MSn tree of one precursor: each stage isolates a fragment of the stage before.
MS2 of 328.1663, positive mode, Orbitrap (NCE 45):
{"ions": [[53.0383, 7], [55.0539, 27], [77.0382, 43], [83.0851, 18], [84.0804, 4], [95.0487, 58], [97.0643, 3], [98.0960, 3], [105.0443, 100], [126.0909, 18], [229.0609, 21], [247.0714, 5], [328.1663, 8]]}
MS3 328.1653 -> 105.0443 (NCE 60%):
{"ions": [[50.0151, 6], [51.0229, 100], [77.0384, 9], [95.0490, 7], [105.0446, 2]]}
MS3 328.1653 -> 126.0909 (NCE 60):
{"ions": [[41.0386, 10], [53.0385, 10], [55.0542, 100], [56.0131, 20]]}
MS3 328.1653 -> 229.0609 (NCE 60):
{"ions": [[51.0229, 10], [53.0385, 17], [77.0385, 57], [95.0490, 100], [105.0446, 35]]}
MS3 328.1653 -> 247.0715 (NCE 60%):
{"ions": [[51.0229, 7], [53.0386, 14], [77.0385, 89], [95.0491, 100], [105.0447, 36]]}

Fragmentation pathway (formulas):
C18H22N3O3+ -(C11H10N2O2)-> C7H12NO+
C18H22N3O3+ -(C6H13N)-> C12H9N2O3+
{"adduct": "[M+H]+", "formula": "C18H21N3O3", "smiles": "COc1cc(=O)n(-c2ccccc2)nc1C(=O)N1CCC(C)CC1"}
